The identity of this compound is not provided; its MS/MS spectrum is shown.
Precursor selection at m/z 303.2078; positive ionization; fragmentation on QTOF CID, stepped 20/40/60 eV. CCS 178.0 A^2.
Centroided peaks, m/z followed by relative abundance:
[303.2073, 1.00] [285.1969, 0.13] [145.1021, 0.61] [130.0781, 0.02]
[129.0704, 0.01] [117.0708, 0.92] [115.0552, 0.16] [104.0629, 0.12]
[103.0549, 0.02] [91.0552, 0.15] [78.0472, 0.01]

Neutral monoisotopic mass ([M+H]+): 303.2078 - 1.0073 = 302.2005 Da
The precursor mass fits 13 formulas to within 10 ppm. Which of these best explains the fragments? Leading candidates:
C18H26N2O2 +3.6 ppm, 100%
C13H24F2N6 -8.4 ppm, 15%
C11H23FN8O +8.7 ppm, 20%
C23H26 -9.7 ppm, 94%
The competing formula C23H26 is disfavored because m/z 285.1969, explained by C18H26N2O2 as C18H25N2O+, is not a subformula ion of it.
The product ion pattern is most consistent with C18H26N2O2 (mass error +3.6 ppm, RDBE 7).
The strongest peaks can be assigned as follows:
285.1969 C18H25N2O+, loss of water (H2O)
145.1021 C11H13+, loss of C7H14N2O2
117.0708 C9H9+, loss of C9H18N2O2
115.0552 C9H7+, loss of C9H20N2O2
91.0552 C7H7+, loss of C11H20N2O2; benzyl/tropylium
Putative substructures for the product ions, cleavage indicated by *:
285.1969 *C1(CC(N)=O)CCCN(Cc2ccc(C3CCC3)cc2)C1
145.1021 *Cc1ccc(C2CCC2)cc1
91.0552 *Cc1ccc(*)cc1
What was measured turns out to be NC(=O)CC1(O)CCCN(Cc2ccc(C3CCC3)cc2)C1, i.e. C18H26N2O2.
